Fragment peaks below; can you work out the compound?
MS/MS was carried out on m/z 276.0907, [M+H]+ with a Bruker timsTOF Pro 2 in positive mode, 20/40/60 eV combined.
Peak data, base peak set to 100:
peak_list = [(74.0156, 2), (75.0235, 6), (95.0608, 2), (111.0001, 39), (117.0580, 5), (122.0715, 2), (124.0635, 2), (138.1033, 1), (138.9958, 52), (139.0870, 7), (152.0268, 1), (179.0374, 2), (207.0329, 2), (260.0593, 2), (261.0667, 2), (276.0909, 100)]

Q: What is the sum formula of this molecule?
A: C14H14ClN3O
Q: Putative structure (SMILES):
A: CC(C)c1ncc(NC(=O)c2ccccc2Cl)cn1
